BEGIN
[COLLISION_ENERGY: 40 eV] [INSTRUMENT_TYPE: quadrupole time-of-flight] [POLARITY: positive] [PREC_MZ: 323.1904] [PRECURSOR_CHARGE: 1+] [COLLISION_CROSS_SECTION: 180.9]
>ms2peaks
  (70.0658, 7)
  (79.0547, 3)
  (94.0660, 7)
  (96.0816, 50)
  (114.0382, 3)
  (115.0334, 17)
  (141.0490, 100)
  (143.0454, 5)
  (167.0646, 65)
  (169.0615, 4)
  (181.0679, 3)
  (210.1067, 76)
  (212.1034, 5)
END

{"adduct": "[M+H]+", "formula": "C16H26N4OS", "groups": "amide; tertiary amine; piperidine; piperazine; thiazole", "smiles": "Cc1csc(N2CCN(C(C)C(=O)N3CCCCC3)CC2)n1"}
